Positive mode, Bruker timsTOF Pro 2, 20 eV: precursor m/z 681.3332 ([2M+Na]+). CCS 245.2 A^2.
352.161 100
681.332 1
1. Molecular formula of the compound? C16H22F3N3O
